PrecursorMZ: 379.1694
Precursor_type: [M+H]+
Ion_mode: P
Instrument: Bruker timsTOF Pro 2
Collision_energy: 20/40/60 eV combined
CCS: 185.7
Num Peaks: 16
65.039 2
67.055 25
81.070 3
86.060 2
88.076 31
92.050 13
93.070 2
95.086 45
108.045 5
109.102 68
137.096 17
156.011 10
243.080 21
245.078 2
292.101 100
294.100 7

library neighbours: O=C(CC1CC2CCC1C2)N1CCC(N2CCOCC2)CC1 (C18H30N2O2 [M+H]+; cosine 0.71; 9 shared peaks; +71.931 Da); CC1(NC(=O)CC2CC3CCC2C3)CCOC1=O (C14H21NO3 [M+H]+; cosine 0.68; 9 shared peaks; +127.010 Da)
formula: C19H26N2O4S
fragments: 292.101 C15H18NO3S+; 109.102 C8H13+; 95.086 C7H11+; 88.076 C4H10NO+; 67.055 C5H7+
neutral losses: C4H9NO (morpholine) to 292.101
smiles: O=C(CC1CC2CCC1C2)Nc1ccccc1S(=O)(=O)N1CCOCC1
